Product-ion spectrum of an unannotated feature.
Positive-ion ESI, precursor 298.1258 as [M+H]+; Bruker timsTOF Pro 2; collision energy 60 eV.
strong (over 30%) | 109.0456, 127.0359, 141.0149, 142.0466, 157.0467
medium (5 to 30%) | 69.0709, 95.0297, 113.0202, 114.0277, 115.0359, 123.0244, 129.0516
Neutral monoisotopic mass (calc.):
297.1176
m/z 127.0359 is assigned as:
C7H5F2+
Which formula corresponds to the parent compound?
C15H17F2NO3
IHD?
7
Substructures:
ester; amide; methoxy; benzene ring; aryl fluoride
What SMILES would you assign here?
COC(=O)C(NC(=O)C1CCCC1)c1cc(F)ccc1F
